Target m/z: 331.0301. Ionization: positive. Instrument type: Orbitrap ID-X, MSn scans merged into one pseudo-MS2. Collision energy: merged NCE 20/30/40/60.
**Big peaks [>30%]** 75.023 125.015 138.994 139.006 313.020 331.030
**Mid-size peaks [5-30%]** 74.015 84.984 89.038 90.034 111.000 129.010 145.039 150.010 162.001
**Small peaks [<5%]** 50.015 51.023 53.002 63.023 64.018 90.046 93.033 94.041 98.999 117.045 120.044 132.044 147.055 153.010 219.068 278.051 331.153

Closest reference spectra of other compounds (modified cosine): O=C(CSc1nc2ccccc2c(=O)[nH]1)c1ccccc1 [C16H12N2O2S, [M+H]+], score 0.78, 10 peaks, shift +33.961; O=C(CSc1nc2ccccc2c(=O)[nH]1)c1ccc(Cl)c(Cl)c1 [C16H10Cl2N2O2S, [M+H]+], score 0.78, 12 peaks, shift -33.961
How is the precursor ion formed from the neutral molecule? [M+H]+
Give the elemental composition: C16H11ClN2O2S
In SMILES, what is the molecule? S(CC(=O)c1ccc(Cl)cc1)c1nc(=O)c2ccccc2[nH]1
